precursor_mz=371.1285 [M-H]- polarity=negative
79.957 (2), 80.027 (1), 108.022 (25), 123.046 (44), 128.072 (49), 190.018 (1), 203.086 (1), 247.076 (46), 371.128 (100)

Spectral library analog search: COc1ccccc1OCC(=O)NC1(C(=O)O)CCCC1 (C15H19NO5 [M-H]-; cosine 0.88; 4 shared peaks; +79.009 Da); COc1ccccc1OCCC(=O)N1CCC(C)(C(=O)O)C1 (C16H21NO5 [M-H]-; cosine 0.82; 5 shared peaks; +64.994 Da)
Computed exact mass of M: 372.1355
Formulas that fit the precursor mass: C12H20F4N6OS (+0.6 ppm), C16H24N2O6S (+0.7 ppm), C20H24N2OS2 (+7.4 ppm); 105 CHNOPSFCl formulas within 10 ppm
Formula: C16H24N2O6S
Fragment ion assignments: 247.076 C9H15N2O4S-, 128.072 C6H10NO2-, 123.046 C7H7O2-, 108.022 C6H4O2-
How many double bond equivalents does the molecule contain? 6
What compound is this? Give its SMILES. COc1cccc(OC(C)CNS(=O)(=O)N2CCC(C(=O)O)CC2)c1
Instrument: Bruker timsTOF Pro 2
Which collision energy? 20/40/60 eV combined
Collision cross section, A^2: 181.7
